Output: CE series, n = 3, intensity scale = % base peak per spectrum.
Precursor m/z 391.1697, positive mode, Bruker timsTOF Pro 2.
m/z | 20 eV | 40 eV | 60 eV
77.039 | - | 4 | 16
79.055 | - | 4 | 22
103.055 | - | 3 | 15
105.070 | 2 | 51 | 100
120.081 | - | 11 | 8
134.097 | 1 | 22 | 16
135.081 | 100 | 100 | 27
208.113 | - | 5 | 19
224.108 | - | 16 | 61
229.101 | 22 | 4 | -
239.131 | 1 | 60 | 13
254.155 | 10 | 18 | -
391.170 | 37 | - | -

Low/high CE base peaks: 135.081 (C9H11O+) / 105.070 (C8H9+).
Question: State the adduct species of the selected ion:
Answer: [M+H]+
Question: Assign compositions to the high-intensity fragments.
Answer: 254.155 C17H20NO+; 135.081 C9H11O+; 134.097 C9H12N+; 120.081 C8H10N+; 105.070 C8H9+; 103.055 C8H7+; 79.055 C6H7+; 77.039 C6H5+
Question: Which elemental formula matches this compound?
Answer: C20H26N2O4S
Question: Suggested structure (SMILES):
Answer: COc1ccc(C)cc1CC(=O)Nc1cc(S(=O)(=O)N(C)C)cc(C)c1C
